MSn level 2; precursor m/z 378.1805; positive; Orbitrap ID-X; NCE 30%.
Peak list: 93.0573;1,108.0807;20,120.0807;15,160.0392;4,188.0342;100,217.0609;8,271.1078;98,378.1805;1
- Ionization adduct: [M+H]+
- Mass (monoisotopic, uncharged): 377.1739
- Candidate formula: C22H23N3O3
- PRECURSOR_FORMULA: C22H24N3O3+
- Proposed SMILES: CN1C(=O)c2ccc(C(=O)N3CCC(N(C)c4ccccc4)CC3)cc2C1=O
